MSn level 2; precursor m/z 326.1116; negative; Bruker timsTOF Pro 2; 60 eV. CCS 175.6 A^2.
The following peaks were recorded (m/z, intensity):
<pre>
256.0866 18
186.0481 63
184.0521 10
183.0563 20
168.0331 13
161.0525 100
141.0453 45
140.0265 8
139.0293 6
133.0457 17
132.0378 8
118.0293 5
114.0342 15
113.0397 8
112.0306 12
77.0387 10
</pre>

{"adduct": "[M-H]-", "neutral_mass": "327.1183", "precursor_ion": "C18H14F2N3O-", "fragments": "256.0866 C17H10N3-, 183.0563 C11H7N2O-, 161.0525 C9H6FN2-, 141.0453 C9H5N2-, 114.0342 C8H4N-", "formula": "C18H15F2N3O", "rdbe": "12", "groups": "amide; benzene ring; pyrazole; aryl fluoride", "smiles": "O=C(NC(CF)c1ccccc1)c1c[nH]nc1-c1ccccc1F"}
